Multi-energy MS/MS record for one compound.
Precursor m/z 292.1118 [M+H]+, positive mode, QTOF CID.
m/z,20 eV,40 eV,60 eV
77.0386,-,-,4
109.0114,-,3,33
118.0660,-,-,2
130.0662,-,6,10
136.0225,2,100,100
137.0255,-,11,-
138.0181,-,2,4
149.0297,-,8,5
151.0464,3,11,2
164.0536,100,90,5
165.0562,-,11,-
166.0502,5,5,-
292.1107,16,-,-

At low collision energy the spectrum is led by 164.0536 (C9H10NS+); at high energy, 136.0225 (C7H6NS+) takes over.
Major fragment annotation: 164.0536 C9H10NS+; 151.0464 C8H9NS+; 136.0225 C7H6NS+; 109.0114 C6H5S+. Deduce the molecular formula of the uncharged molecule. C14H17N3O2S. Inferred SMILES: c1cccc2c1SCCN2CC(=O)N1CCNC(=O)C1.
